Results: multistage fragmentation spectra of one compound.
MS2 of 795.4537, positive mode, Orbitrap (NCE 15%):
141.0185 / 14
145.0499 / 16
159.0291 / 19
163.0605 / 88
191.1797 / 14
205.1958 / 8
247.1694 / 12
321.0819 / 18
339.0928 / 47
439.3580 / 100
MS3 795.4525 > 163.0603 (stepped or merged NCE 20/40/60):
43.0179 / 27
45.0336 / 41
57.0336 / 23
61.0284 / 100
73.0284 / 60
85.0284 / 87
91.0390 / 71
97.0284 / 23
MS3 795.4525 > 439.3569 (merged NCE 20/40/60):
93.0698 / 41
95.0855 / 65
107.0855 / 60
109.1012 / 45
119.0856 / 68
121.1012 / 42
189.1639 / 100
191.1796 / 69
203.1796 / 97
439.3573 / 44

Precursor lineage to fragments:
C42H67O14+ -(C36H56O9)-> C6H11O5+
C42H67O14+ -(C12H20O12)-> C30H47O2+
{"adduct": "[M+H]+", "formula": "C42H66O14", "class": "Lipids and lipid-like molecules > Prenol lipids > Terpene glycosides", "np_class": "Terpenoids / Triterpenoids", "smiles": "CC1(C)CCC2(C(=O)O)CCC3(C)C(=CCC4C5(C)CCC(OC6OC(C(=O)O)C(O)C(OC7OC(CO)C(O)C(O)C7O)C6O)C(C)(C)C5CCC43C)C2C1", "name": "Calenduloside G", "main_family": "Araliaceae"}
